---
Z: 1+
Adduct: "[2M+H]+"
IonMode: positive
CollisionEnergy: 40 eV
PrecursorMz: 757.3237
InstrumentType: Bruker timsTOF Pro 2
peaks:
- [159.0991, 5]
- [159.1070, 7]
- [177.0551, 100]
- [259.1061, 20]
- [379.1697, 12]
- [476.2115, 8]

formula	C22H22N2O4
precursor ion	C44H45N4O8+
groups	carboxylic acid; amide; benzene ring; indole
smiles	CCc1cccc2c(CC(=O)NC(C(=O)O)c3ccc4c(c3)CCO4)c[nH]c12
name	2-(2,3-dihydro-1-benzofuran-5-yl)-2-[2-(7-ethyl-1H-indol-3-yl)acetamido]acetic acid
